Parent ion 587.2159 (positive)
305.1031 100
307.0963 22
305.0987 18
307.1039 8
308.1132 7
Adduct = [2M+Na]+
Formula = C14H19ClN2O2
Instrument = Bruker timsTOF Pro 2
Collision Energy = 40 eV
Ccs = 227.0
